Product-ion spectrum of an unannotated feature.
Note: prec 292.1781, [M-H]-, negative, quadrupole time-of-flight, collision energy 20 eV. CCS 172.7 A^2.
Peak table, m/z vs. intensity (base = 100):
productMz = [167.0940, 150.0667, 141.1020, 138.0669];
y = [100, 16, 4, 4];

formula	C14H23N5O2
smiles	Cn1ccc(NC(=O)CCNC(=O)NC2CCCCC2)n1
